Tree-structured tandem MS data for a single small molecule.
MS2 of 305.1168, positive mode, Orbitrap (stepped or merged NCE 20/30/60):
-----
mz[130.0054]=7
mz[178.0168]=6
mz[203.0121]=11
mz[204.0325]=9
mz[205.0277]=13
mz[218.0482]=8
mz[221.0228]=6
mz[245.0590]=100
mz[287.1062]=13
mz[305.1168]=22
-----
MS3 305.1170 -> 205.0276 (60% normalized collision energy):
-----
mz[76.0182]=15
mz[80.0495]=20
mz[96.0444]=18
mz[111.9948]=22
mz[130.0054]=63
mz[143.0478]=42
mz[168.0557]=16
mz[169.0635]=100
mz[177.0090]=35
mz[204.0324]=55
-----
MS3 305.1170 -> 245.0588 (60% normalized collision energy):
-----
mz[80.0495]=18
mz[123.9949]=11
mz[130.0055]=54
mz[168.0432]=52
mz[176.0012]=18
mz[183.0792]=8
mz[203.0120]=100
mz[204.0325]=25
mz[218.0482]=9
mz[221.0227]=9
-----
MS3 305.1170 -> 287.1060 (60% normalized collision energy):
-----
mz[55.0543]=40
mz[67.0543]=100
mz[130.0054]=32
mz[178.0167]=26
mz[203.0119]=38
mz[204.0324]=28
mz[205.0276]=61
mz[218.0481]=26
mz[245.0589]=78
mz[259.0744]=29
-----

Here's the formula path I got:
C15H18ClN4O+ -(C6H12O)-> C9H6ClN4+
C15H18ClN4O+ -(C3H8O)-> C12H10ClN4+
C15H18ClN4O+ -(H2O)-> C15H16ClN4+
Adduct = [M+H]+
Formula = C15H17ClN4O
Smiles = CC(O)CC1CCCN1c1nc2cc(Cl)ccn2c1C#N
